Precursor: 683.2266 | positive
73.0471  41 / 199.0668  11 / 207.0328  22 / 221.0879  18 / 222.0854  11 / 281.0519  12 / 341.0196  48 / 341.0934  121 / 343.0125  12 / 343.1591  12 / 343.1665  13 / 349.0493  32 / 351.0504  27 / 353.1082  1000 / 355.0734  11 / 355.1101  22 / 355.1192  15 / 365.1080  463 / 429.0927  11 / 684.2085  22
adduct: [2M+Na]+
formula: C15H17F3N2O3
groups: phenol, methoxy, urea, benzene ring, trifluoromethyl
smiles: FC(F)(F)C1(OC)CN(C(=O)NC2CCc3c(O)cccc32)C1
instrument: Bruker timsTOF Pro 2
collision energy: 20/40/60 eV combined
ccs: 242.3
